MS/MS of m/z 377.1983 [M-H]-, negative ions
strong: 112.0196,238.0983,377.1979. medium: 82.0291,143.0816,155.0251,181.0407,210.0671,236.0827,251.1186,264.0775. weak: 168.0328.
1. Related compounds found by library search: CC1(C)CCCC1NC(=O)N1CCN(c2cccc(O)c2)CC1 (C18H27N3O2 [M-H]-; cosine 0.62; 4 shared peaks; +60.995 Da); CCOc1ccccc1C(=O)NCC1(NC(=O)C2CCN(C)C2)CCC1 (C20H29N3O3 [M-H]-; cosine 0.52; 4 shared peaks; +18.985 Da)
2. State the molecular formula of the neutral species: C19H27FN4O3
3. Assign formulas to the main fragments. 82.0291 C4H4NO-
4. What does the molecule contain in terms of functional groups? amide; tertiary amine; pyridine; piperazine; aryl fluoride
5. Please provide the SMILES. CC1CCC(NC(=O)CN2CCN(C(=O)c3cc(F)c[nH]c3=O)CC2)CC1
6. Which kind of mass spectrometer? Orbitrap ID-X
7. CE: NCE 45
